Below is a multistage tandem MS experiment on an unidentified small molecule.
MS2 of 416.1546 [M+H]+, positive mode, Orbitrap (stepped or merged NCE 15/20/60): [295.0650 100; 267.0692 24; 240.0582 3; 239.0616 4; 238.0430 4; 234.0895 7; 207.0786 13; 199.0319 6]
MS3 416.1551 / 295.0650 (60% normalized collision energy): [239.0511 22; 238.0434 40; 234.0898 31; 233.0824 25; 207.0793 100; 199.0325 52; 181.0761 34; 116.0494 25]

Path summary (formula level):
C23H22N5OS+, minus C8H11N gives C15H11N4OS+
Give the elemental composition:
C23H21N5OS
Best-matching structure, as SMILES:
Cc1ccc(NC(=O)CSc2ccc(-c3ccc(-n4cccn4)cc3)nn2)c(C)c1
